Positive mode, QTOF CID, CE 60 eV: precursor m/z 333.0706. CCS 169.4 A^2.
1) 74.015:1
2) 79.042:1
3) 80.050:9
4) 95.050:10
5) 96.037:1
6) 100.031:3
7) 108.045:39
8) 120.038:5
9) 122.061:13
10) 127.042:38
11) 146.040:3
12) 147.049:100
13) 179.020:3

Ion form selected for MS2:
[M+H]+
Formula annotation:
C16H13FN2O3S
For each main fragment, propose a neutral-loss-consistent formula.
146.040 C9H5FN+, 122.061 C7H8NO+, 108.045 C6H6NO+, 95.050 C6H7O+, 80.050 C5H6N+
Contained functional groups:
methoxy, aniline nitrogen, sulfonamide, benzene ring, pyridine, aryl fluoride
Structure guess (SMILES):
COc1ccc(NS(=O)(=O)c2ccc(F)c3ncccc23)cc1
